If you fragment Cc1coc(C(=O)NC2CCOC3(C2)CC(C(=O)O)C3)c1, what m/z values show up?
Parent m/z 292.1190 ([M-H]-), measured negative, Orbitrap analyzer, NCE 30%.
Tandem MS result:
S (above 30% of base peak): 41.9981 [CNO-]; 124.0400 [C6H6NO2-]; 210.0770 [C10H12NO4-]; 218.1185 [C13H16NO2-]; 292.1188 [C15H18NO5-]. M (5-30%): 93.0707 [C7H9-]; 136.0771 [C8H10NO-]; 137.0607 [C8H9O2-]; 150.0557 [C8H8NO2-]; 167.0709 [C9H11O3-].
